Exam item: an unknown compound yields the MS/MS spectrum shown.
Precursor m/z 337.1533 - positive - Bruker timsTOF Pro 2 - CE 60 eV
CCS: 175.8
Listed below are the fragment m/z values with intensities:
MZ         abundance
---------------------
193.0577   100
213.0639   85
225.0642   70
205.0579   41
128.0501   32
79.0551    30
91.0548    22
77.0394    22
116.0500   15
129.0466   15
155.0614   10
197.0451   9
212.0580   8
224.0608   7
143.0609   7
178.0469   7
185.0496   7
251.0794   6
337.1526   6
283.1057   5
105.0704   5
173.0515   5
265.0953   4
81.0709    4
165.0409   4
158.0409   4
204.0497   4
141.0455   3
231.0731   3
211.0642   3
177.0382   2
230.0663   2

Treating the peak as [M+H]+ leaves a neutral of 337.1533 - 1.0073 = 336.1460 Da.
Even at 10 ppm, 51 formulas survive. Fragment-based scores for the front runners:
C13H25FN4OS2 +1.9 ppm, 84%
C18H19F3N2O +3.2 ppm, 94%
C16H16N8O +3.9 ppm, 78%
C12H21FN4O6 +4.5 ppm, 81%
Scoring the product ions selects C18H19F3N2O (mass error +3.2 ppm, RDBE 9).
Here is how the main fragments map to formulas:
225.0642 C11H8F3N2+, loss of C7H12O
213.0639 C10H8F3N2+, loss of C8H12O
212.0580 C10H7F3N2+, loss of C8H13O
197.0451 C10H6F3N+, loss of C8H14NO
193.0577 C10H7F2N2+, loss of C8H13FO
Fragment-to-structure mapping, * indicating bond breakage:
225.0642 *CN(*)c1cc(C(F)(F)F)nc2ccccc12
213.0639 *N(*)c1cc(C(F)(F)F)nc2ccccc12
212.0580 *N(*)c1cc(C(F)(F)F)nc2ccccc12
197.0451 *c1cc(C(F)(F)F)nc2ccccc12
All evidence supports C18H19F3N2O with the connectivity OCC12CCC(CC1)N(c1cc(C(F)(F)F)nc3ccccc13)C2.
